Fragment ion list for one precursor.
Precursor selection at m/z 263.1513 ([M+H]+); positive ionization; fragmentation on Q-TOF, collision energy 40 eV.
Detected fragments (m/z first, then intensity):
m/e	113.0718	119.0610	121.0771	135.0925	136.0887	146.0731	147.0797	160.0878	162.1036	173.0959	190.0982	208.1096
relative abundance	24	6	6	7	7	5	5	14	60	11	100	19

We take [M+H]+, so the intact neutral weighs 263.1513 - 1.0073 = 262.1440 Da.
Candidates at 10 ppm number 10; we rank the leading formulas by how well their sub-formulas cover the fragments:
C13H18N4O2 +4.0 ppm, 100%
C8H18F4N4O +9.0 ppm, 45%
C8H16F2N8 -9.8 ppm, 39%
C13H18N4O2 accounts for m/z 208.1096 as C10H14N3O2+, something the runner-up C8H18F4N4O cannot do.
C13H18N4O2 accounts for the largest share of fragment intensity and is selected (+4.0 ppm, RDBE 7).
Main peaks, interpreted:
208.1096 C10H14N3O2+, loss of C3H5N
190.0982 C10H12N3O+, loss of C3H7NO
162.1036 C9H12N3+, loss of C4H7NO2
160.0878 C9H10N3+, loss of C4H9NO2
113.0718 C5H9N2O+, loss of C8H10N2O
Putative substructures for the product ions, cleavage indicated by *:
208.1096 *C(=O)CN(*)c1ccnc(C(=O)N(C)C)c1
190.0982 *c1cc(N2CCN(C)C(=O)C2)ccn1
113.0718 *N1CCN(C)C(=O)C1
Our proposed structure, CN(C)C(=O)c1cc(N2CCN(C)C(=O)C2)ccn1, matches the formula C13H18N4O2.
